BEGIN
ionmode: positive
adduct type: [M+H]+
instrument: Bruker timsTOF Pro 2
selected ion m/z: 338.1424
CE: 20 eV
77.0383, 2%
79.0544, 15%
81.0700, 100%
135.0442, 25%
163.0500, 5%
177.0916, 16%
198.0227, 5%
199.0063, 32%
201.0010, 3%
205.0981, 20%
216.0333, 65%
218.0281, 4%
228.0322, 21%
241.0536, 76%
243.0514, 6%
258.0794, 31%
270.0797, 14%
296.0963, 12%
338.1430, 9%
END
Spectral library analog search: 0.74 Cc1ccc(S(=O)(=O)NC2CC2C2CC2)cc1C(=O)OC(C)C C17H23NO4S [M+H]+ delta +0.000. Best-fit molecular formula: C17H23NO4S. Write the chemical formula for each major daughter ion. 241.0536 C11H13O4S+; 216.0333 C8H10NO4S+; 81.0700 C6H9+. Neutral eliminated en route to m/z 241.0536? C6H11N. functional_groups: ester; sulfonamide; benzene ring. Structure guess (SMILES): Cc1ccc(S(=O)(=O)NCC2C=CCC2)cc1C(=O)OC(C)C. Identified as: propan-2-yl 5-{[(cyclopent-2-en-1-yl)methyl]sulfamoyl}-2-methylbenzoate.
